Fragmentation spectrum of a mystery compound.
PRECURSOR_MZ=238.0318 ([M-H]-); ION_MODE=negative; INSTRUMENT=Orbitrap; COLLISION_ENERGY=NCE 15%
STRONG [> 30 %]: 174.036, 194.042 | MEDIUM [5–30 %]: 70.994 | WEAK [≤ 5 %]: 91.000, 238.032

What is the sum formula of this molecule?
C11H7F2NO3
Present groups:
carboxylic acid; benzene ring
Annotated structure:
c1cccc(-c2nc(C(F)F)c(C(=O)O)o2)c1
